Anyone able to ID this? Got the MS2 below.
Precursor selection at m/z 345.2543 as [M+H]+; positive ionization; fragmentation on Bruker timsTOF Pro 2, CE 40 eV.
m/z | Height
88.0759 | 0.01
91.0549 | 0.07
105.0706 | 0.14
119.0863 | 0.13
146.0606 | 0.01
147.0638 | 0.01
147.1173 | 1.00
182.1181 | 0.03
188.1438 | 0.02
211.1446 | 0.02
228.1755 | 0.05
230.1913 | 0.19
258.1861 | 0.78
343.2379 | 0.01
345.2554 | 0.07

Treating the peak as [M+H]+ leaves a neutral of 345.2543 - 1.0073 = 344.2470 Da.
Got 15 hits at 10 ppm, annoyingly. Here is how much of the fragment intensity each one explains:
C21H32N2O2 +1.9 ppm, 99%
C14H29FN8O +6.4 ppm, 96%
C17H28N8 +9.7 ppm, 65%
Chosen: C21H32N2O2. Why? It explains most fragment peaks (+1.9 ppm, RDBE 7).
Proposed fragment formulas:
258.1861 C17H24NO+, loss of morpholine (C4H9NO)
230.1913 C16H24N+, loss of C5H9NO2
147.1173 C11H15+, loss of C10H18N2O2
119.0863 C9H11+, loss of C12H22N2O2
105.0706 C8H9+, loss of C13H24N2O2
Substructures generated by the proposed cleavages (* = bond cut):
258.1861 *C(=O)C1CCN(CCc2ccc(C(C)C)cc2)CC1
230.1913 *C1CCN(CCc2ccc(C(C)C)cc2)CC1
147.1173 *CCc1ccc(C(C)C)cc1
119.0863 *c1ccc(C(C)C)cc1
These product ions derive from C(Cc1ccc(C(C)C)cc1)N1CCC(C(=O)N2CCOCC2)CC1, molecular formula C21H32N2O2.
Isomers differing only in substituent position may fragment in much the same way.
